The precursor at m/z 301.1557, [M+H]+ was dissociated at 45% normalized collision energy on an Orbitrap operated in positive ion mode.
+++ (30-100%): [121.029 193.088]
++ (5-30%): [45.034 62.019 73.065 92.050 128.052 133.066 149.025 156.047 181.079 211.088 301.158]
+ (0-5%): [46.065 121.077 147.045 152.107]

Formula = C17H20N2O3
Smiles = c1cccc(C(CNC(=O)c2cc(C3CC3)on2)OC)c1C
